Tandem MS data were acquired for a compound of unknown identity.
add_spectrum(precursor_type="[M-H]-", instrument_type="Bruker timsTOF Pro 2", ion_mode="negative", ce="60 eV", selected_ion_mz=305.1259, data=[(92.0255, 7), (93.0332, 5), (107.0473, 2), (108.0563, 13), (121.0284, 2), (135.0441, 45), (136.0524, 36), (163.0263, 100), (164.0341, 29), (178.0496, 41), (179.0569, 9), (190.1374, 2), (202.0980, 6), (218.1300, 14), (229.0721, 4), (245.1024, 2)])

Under [M-H]-, neutral M equals 305.1259 + 1.0073 = 306.1332 Da.
29 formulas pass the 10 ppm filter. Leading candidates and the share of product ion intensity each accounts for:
C14H18N4O4 +1.2 ppm, 99%
C12H20F2N4OS +1.9 ppm, 98%
C12H15FN8O -6.9 ppm, 99%
C14H18F4N2O -7.7 ppm, 99%
C10H14N10O2 +10.0 ppm, 95%
Tied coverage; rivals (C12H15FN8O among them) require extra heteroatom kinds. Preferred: C14H18N4O4, +1.2 ppm, RDBE 8.
Explaining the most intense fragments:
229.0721 C11H9N4O2-, loss of C3H8O2
179.0569 C7H7N4O2-, loss of C7H10O2
163.0263 C6H3N4O2-, loss of C8H14O2
93.0332 C6H5O-, loss of C8H12N4O3
Substructures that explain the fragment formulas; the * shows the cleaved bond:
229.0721 *n1c(=O)[nH]c(=O)c2[nH]c(CC3(*)CCCC3)nc21
179.0569 *Cc1nc2c([nH]1)c(=O)[nH]c(=O)n2C
163.0263 *c1nc2c([nH]1)c(=O)[nH]c(=O)n2C
Formula C14H18N4O4 - structure Cn1c(=O)[nH]c(=O)c2[nH]c(CC3(CC(=O)O)CCCC3)nc21.
